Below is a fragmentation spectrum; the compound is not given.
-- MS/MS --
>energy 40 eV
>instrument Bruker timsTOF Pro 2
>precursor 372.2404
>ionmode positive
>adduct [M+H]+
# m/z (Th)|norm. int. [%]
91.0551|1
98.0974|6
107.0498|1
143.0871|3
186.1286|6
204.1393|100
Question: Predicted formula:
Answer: C20H29N5O2
Question: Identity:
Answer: [1-({1-[(oxan-4-yl)methyl]-1H-1,2,3,4-tetrazol-5-yl}methyl)-3-phenylpiperidin-3-yl]methanol
Question: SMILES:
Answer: C1CCC(CO)(c2ccccc2)CN1Cc1nnnn1CC1CCOCC1
